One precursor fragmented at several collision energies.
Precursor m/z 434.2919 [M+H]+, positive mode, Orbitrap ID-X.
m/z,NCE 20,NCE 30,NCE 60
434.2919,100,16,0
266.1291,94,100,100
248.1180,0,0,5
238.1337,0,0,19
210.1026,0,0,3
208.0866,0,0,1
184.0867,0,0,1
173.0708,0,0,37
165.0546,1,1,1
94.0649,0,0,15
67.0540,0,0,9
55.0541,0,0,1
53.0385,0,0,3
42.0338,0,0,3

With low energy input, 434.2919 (C26H36N5O+) is the prominent product ion; with high energy input, 266.1291 (C16H16N3O+) is.
{"fragments": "266.1291 C16H16N3O+; 238.1337 C15H16N3+; 173.0708 C10H9N2O+; 94.0649 C6H8N+", "formula": "C26H35N5O", "smiles": "O=C(C1CCCN(c2ccc(-c3ccccc3)nn2)C1)N1CCN(C2CCCCC2)CC1", "name": "3-[3-(4-CYCLOHEXYLPIPERAZINE-1-CARBONYL)PIPERIDIN-1-YL]-6-PHENYLPYRIDAZINE"}
